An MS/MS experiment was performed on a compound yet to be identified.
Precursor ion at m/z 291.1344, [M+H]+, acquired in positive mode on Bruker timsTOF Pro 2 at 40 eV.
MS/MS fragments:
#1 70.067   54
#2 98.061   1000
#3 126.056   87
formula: C15H18N2O4
smiles: c1ccc(CC(NC(=O)CN2CCCC2=O)C(=O)O)cc1
